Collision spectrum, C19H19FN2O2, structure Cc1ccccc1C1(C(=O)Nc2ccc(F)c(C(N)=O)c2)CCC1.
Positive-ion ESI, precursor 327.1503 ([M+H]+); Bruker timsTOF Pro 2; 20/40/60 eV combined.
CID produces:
91.0553 ... 26% | 115.0554 ... 33% | 117.0710 ... 50% | 131.0867 ... 68% | 145.1023 ... 26% | 282.0953 ... 35% | 310.1256 ... 77% | 327.1514 ... 100%
